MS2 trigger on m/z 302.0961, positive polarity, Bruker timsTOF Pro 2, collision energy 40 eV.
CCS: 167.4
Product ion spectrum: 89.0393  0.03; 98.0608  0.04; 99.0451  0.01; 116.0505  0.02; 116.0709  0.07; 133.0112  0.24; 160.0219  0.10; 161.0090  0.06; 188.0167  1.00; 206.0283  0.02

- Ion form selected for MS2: [M+H]+
- Possible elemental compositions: C15H12F5N (-0.6 ppm), C15H15N3O2S (+1.1 ppm), C10H21FNO4PS (-8.2 ppm), C13H14F3N3S (+9.2 ppm); 44 CHNOPSFCl formulas within 10 ppm
- Formula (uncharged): C15H15N3O2S
- Major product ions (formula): 188.0167 C10H6NOS+, 160.0219 C9H6NS+, 98.0608 C5H8NO+
- Propose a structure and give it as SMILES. c1(-c2scnc2C(=O)N2CC(CC(N)=O)C2)ccccc1
